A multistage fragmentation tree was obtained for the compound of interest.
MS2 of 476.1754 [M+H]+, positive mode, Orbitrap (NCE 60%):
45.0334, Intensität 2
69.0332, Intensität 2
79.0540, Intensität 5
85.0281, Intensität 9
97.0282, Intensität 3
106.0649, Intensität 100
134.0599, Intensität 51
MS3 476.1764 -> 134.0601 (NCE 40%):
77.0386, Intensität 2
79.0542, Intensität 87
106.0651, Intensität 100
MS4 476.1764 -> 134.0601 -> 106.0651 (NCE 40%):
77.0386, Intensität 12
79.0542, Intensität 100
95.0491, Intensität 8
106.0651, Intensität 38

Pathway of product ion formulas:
C20H30NO12+ -(C12H22O11)-> C8H8NO+ -(CO)-> C7H8N+
Elemental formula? C20H29NO12
Based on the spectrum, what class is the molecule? Lipids and lipid-like molecules > Fatty Acyls > Fatty acyl glycosides
Tentative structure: NC(=O)C(OC1OC(COC2OC(CO)C(O)C(O)C2O)C(O)C(O)C1O)c1ccccc1
